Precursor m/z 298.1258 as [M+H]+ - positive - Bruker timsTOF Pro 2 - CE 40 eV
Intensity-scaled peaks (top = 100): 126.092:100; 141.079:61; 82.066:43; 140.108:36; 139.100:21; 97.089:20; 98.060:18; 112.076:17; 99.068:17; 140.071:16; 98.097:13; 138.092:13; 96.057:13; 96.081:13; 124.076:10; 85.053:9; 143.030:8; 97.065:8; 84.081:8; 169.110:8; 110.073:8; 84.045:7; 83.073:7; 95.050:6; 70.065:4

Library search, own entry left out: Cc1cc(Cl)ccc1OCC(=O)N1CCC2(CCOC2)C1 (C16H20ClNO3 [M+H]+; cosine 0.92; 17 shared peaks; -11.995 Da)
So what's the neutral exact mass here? 297.1176
Formula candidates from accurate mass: C10H15N7O4 (-0.1 ppm), C15H17F2NO3 (+2.9 ppm), C9H20ClN5O4 (-6.3 ppm), C9H18F2N5O2P (+6.4 ppm); 28 CHNOPSFCl formulas within 10 ppm
Proposed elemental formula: C15H17F2NO3
Give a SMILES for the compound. O=C(COc1ccc(F)cc1F)N1CCC2(CCOC2)C1
